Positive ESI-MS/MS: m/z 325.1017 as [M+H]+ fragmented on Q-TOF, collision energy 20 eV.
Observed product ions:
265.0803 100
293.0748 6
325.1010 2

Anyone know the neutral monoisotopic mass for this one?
324.0932
Molecular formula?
C18H16N2O2S
Exercise: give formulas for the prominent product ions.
293.0748 C17H13N2OS+, 265.0803 C16H13N2S+
Give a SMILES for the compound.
COC(C(=O)Nc1nc(-c2ccccc2)cs1)c1ccccc1
